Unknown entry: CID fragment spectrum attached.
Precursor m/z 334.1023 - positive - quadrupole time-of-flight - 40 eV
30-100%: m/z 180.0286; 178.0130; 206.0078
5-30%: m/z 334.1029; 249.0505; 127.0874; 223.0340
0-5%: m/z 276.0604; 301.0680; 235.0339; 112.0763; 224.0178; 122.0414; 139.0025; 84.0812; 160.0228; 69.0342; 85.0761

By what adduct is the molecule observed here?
[M+H]+
Formula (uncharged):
C16H16FN3O2S
Tentative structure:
CC1(C)C(=O)NCCN1C(=O)c1cnc(-c2ccccc2F)s1
